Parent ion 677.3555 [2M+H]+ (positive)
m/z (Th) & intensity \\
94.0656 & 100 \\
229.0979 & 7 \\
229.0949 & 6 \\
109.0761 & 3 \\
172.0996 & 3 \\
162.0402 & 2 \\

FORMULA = C19H22N4O2
FRAGMENTS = 229.0979 C13H13N2O2+; 94.0656 C6H8N+
SMILES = Cn1cccc1CNC(=O)c1ccc2c(c1)[nH]c(=O)n2C1CCCC1
NAME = 1-cyclopentyl-N-[(1-methyl-1H-pyrrol-2-yl)methyl]-2-oxo-2,3-dihydro-1H-1,3-benzodiazole-5-carboxamide
INSTRUMENT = Bruker timsTOF Pro 2
COLLISION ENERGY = 60 eV
CCS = 250.5
